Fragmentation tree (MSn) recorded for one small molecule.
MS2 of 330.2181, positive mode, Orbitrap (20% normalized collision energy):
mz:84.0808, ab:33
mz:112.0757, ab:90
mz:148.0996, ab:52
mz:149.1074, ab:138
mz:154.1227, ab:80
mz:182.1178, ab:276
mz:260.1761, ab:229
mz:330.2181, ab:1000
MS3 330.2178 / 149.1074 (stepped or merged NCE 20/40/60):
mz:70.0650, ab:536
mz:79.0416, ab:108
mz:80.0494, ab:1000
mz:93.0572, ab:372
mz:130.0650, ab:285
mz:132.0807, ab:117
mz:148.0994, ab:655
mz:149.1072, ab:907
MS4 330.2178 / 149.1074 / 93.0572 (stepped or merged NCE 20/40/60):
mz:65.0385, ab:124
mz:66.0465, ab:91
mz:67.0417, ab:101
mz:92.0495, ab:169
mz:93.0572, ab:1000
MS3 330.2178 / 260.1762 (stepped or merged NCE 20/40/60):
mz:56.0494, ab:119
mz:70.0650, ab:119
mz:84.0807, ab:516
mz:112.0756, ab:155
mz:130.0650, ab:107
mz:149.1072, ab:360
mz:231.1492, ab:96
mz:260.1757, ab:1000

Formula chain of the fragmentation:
C19H28N3O2+, minus C10H15NO2 gives C9H13N2+, minus C3H6N gives C6H7N+
C19H28N3O2+, minus C4H6O gives C15H22N3O+
- Adduct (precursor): [M+H]+
- Formula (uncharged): C19H27N3O2
- SMILES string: CCCC(=O)N1CCCC(C(=O)N2CCCC2c2ccncc2)C1
